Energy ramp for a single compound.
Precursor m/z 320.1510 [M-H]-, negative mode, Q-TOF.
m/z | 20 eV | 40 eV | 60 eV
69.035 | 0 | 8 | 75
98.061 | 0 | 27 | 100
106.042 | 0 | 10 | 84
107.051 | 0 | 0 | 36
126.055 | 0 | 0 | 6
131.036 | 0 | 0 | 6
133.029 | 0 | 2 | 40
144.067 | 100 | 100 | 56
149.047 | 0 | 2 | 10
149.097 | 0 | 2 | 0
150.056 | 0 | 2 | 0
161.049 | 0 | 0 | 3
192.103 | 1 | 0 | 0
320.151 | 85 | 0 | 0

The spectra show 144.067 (C6H10NO3-) as the strongest signal at low energy, with 98.061 (C5H8NO-) taking its place at high energy.
FORMULA: C17H23NO5
SMILES: CC(C)Oc1ccccc1CC(=O)N1CCC(O)(C(=O)O)CC1
